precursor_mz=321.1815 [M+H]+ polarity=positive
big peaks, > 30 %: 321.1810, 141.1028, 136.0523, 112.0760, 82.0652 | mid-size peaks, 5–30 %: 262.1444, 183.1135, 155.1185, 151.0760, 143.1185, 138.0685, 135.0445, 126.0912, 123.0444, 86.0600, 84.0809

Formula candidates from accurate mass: C17H24N2O4 (+1.9 ppm), C18H20N6 (-2.3 ppm), C12H25ClN6O2 (+4.6 ppm), C14H28N2O4S (-8.6 ppm); 26 CHNOPSFCl formulas within 10 ppm. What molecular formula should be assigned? C17H24N2O4. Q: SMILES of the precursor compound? c1cc(OCC(=O)N2CCC(C(=O)NC)CC2)c(OC)cc1C. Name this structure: 1-[2-(2-methoxy-4-methylphenoxy)acetyl]-N-methylpiperidine-4-carboxamide. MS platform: Bruker timsTOF Pro 2. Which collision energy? stepped 20/40/60 eV. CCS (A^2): 177.9.
